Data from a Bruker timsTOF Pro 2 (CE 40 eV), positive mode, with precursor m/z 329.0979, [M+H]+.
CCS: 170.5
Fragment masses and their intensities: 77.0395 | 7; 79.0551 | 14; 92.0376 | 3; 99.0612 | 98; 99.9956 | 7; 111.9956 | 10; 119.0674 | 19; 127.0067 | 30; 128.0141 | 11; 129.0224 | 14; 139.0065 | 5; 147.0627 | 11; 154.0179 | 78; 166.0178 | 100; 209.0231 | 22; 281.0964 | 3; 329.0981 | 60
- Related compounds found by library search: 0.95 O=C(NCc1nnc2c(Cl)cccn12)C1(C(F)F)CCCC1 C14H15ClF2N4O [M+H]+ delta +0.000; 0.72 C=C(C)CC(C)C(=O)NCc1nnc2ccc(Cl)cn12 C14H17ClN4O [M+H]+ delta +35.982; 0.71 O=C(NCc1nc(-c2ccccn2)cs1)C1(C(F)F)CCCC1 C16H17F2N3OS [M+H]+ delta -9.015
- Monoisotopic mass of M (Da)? 328.0902
- Molecular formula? C14H15ClF2N4O
- Give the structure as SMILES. O=C(NCc1nnc2ccc(Cl)cn12)C1(C(F)F)CCCC1
